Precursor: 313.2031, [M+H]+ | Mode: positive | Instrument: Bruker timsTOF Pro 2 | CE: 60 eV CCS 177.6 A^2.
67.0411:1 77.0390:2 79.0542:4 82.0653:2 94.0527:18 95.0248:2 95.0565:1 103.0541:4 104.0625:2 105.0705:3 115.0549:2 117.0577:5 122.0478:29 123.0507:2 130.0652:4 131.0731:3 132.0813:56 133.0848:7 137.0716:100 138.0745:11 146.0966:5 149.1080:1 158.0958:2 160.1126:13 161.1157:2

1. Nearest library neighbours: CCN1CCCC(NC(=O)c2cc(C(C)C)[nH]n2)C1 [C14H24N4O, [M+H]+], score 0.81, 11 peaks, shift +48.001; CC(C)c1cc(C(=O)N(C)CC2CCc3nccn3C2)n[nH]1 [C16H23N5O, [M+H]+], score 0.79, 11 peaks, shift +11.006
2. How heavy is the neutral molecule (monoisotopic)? 312.1950
3. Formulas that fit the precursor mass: C15H25FN4O2 (-1.1 ppm), C18H24N4O (+2.6 ppm), C10H28N6O3S (+4.7 ppm), C13H30FN2O3P (-6.4 ppm), C12H29ClN4O3 (+9.6 ppm); 19 CHNOPSFCl formulas within 10 ppm
4. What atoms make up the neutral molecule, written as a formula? C18H24N4O
5. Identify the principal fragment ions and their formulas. 160.1126 C11H14N+, 137.0716 C7H9N2O+, 132.0813 C9H10N+, 122.0478 C6H6N2O+, 94.0527 C5H6N2+
6. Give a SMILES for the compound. CC(C)c1cc(C(=O)N2CCCc3cc(CCN)ccc32)n[nH]1
